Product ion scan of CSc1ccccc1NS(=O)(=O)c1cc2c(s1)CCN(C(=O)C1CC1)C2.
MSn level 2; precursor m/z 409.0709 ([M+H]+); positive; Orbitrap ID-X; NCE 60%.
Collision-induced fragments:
#m/z (Th)  INTENSITY  annotation
69.0331  156  C4H5O+
94.0648  32  C6H8N+
106.0647  176  C7H8N+
109.0444  148
124.0211  723  C6H6NS+
138.0368  43  C7H8NS+
139.0446  999  C7H9NS+
